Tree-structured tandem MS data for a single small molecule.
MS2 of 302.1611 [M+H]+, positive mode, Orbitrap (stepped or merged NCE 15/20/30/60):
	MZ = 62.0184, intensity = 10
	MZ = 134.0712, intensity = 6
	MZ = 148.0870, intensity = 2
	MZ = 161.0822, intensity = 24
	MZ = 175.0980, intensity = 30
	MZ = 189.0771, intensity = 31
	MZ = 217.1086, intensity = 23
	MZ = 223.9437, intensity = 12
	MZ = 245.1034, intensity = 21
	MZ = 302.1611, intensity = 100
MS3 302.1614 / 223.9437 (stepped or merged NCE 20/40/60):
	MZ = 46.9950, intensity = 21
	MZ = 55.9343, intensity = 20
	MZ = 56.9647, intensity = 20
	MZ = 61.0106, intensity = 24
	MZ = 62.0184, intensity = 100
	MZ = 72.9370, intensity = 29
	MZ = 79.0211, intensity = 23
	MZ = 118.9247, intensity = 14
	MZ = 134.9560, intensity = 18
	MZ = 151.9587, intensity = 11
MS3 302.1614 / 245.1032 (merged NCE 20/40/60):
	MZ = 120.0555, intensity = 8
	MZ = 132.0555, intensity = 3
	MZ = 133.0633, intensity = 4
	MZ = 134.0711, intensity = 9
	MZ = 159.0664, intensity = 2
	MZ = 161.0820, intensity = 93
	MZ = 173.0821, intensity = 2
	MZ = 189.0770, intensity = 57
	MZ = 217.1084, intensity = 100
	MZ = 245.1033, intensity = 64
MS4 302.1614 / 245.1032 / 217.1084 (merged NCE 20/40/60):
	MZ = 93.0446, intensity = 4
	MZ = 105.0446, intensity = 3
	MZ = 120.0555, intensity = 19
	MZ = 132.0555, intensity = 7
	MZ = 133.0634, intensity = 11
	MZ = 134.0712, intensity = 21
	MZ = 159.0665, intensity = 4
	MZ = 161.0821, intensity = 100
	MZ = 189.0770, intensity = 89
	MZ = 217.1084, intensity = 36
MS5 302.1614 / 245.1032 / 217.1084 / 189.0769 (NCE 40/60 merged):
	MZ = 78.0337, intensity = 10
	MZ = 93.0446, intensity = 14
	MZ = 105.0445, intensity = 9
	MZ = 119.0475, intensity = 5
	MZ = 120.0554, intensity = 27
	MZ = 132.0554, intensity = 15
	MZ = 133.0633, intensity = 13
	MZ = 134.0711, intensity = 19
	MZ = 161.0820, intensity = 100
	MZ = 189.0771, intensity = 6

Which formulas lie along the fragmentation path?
C15H20N5O2+, minus C3H7N gives C12H13N4O2+, minus CO gives C11H13N4O+, minus C2H4 gives C9H9N4O+
formula: C15H19N5O2
smiles: C1(NC(=O)C2CN(c3nc4cccnc4n3C)CCO2)CC1
